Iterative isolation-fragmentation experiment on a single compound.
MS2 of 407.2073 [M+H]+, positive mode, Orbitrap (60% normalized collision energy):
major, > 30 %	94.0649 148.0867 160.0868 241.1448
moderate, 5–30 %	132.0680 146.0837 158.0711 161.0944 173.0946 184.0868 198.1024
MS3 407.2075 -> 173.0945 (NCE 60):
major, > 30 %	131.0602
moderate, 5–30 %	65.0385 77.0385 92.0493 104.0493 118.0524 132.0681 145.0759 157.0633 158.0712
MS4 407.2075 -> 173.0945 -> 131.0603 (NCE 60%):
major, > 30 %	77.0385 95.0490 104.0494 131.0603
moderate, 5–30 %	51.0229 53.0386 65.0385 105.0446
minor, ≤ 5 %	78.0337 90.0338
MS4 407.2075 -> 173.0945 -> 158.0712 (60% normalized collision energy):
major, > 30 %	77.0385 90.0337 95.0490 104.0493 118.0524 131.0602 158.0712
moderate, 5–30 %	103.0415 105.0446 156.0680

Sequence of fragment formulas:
C23H27N4O3+ -(C13H16NO3)-> C10H11N3+ -(C2H4N)-> C8H7N2+
C23H27N4O3+ -(C13H16NO3)-> C10H11N3+ -(CH3)-> C9H8N3+
1. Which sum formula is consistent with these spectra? C23H26N4O3
2. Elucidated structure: COc1ccccc1OCC(=O)N1CC2CN(c3nc4ccccc4n3C)CC2C1
